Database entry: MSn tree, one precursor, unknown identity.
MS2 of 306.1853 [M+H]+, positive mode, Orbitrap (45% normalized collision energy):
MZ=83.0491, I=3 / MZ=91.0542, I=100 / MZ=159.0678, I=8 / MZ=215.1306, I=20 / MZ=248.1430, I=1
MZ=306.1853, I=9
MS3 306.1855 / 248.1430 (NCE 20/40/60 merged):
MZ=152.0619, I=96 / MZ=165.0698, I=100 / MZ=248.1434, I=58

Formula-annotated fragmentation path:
C21H24NO+, minus C3H6O gives C18H18N+
FORMULA: C21H23NO
SMILES: C(c1ccccc1)N(C1=CC(=O)CC(C)(C)C1)c1ccccc1
